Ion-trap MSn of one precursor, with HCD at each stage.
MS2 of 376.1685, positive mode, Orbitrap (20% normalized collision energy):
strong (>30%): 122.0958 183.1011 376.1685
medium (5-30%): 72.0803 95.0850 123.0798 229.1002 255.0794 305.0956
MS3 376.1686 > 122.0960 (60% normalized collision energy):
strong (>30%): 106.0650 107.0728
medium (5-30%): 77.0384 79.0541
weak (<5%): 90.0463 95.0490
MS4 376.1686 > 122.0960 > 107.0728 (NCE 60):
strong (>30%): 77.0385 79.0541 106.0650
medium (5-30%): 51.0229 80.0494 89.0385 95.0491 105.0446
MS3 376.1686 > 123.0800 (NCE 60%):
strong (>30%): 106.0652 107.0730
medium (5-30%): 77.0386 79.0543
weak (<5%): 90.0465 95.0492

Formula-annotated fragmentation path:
C19H26N3O3S+ -(C11H14N2O3S)-> C8H12N+ -(CH3)-> C7H9N+
1. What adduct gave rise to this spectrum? [M+H]+
2. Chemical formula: C19H25N3O3S
3. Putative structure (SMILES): Cc1cccc(NC(=O)c2[nH]c(C)c(S(=O)(=O)N3CCCC3)c2C)c1C
4. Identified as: N-(2,3-DIMETHYLPHENYL)-3,5-DIMETHYL-4-(PYRROLIDINE-1-SULFONYL)-1H-PYRROLE-2-CARBOXAMIDE
